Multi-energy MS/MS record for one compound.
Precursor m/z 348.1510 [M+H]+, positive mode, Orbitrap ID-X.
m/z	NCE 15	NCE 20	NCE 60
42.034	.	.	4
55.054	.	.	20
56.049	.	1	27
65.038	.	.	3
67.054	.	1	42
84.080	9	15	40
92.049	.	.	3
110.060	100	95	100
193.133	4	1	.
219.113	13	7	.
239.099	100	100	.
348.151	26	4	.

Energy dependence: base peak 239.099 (C12H13F2N2O+) at low CE -> 110.060 (C6H8NO+) at high CE.
Q: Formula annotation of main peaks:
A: 239.099 C12H13F2N2O+, 219.113 C12H15N2O2+, 110.060 C6H8NO+, 84.080 C5H10N+, 67.054 C5H7+, 56.049 C3H6N+, 55.054 C4H7+
Q: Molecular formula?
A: C18H19F2N3O2
Q: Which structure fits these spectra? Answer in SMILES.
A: Cc1cccc(OC2CCN(C(=O)Nc3c(F)cccc3F)CC2)n1
